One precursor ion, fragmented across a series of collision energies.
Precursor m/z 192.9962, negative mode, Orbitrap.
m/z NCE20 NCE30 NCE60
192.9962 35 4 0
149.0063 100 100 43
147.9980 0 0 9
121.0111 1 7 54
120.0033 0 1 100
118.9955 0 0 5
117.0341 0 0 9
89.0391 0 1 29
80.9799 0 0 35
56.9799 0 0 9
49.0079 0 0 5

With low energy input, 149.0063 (C8H5OS-) is the prominent product ion; with high energy input, 120.0033 (C7H4S-) is.
Ionization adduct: [M-H]-
Fragment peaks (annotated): 149.0063 C8H5OS-; 121.0111 C7H5S-; 120.0033 C7H4S-
Assigned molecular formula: C9H6O3S
Q: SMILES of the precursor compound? s1ccc2cc(C(=O)O)cc(O)c12
